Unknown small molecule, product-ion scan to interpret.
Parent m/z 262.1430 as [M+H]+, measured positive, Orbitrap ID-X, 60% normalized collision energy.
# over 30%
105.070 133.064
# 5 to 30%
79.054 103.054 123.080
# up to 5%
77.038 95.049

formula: C15H19NO3
smiles: Cc1cccc(C(=O)N2CCCCC2C(=O)O)c1C
name: 1-(2,3-DIMETHYLBENZOYL)PIPERIDINE-2-CARBOXYLIC ACID
